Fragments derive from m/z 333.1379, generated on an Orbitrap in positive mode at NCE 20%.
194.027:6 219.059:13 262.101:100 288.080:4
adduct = [M+H]+
neutral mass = 332.1307
formula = C16H20N4O2S
fragments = 288.080 C14H14N3O2S+; 262.101 C13H16N3OS+; 219.059 C11H11N2OS+
smiles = CCNC(=O)N1CCN(C(=O)c2nsc3ccc(C)cc23)CC1
